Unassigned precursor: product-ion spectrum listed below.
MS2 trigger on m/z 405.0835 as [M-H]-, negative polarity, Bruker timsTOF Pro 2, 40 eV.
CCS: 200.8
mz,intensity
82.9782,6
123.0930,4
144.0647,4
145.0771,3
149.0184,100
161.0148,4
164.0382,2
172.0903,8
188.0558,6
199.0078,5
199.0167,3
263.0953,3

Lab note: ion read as [M-H]-, so M = 405.0835 + 1.0073 = 406.0908 Da.
228 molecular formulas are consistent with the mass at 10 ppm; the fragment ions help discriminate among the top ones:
C16H18F4N4S2 -0.3 ppm, 100%
C16H18F3N2O5P +0.6 ppm, 100%
C15H15ClN8O4 +0.7 ppm, 100%
C18H16F2N4O3S -0.8 ppm, 100%
C11H16FN8O6P -1.6 ppm, 100%
Both C18H16F2N4O3S and C16H18F4N4S2 account for the product ions equally. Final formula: C18H16F2N4O3S (-0.8 ppm, RDBE 12).
MS2 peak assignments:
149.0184 C7H5N2S-, loss of C11H10F2N2O3
123.0930 C7H11N2-, loss of C11H4F2N2O3S
82.9782 CHF2S-, loss of C17H14N4O3
Bond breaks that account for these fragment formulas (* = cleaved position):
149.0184 *Sc1nc2ccccc2n1*
82.9782 *SC(F)F
Note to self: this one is n1c(SC(F)F)n(CC(=O)NC(C(=O)OC)c2ccccn2)c2ccccc12, C18H16F2N4O3S.
